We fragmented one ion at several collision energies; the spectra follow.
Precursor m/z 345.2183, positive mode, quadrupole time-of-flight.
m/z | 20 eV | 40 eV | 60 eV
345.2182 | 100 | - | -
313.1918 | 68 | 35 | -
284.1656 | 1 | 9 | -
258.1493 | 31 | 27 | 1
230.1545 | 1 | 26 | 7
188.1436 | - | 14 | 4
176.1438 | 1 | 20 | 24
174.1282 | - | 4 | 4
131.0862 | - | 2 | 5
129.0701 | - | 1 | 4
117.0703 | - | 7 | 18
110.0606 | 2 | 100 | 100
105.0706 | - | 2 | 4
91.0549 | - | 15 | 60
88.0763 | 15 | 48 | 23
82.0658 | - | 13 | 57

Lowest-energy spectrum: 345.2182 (C20H29N2O3+) on top. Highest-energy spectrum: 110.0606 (C6H8NO+) on top.
Question: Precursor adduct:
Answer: [M+H]+
Question: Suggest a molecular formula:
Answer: C20H28N2O3
Question: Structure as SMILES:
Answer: COCCN1CC(C(=O)N2CCC(Cc3ccccc3)CC2)CC1=O
